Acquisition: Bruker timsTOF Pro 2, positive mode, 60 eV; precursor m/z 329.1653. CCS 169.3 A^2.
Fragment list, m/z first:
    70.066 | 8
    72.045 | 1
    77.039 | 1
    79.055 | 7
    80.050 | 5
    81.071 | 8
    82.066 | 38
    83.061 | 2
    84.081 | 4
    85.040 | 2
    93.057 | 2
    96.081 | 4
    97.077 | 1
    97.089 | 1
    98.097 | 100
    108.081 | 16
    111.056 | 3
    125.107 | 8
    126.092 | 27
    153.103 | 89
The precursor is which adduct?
[M+H]+
Top-ranked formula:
C14H24N4O3S
Best-matching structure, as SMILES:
Cc1cc(C)n(CC2CCCCN2C(=O)CNS(C)(=O)=O)n1
Assigned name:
N-(2-{2-[(3,5-dimethyl-1H-pyrazol-1-yl)methyl]piperidin-1-yl}-2-oxoethyl)methanesulfonamide
